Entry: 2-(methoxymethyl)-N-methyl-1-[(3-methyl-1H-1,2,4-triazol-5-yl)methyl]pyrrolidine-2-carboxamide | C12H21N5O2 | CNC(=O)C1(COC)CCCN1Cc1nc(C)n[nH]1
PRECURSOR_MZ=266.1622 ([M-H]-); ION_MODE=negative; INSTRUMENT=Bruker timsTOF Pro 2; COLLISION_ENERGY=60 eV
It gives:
[80.0514, 60] | [95.0493, 1000] | [107.0369, 612] | [109.0538, 60] | [111.0673, 64]
CCS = 163.8
